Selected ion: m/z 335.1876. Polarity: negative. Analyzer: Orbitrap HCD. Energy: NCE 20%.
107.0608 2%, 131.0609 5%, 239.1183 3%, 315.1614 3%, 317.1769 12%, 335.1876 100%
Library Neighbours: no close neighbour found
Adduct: [M-H]-
Neutral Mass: 336.1950
Formula: C20H24N4O
Precursor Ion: C20H23N4O-
Smiles: Cc1c(C2Nc3ccccc3NC3=C2C(=O)CC(C)(C)C3)cnn1C
Name: 11-(1,5-dimethyl-1H-pyrazol-4-yl)-3,3-dimethyl-3,4,10,11-tetrahydro-2H-dibenzo[b,e][1,4]diazepin-1-ol
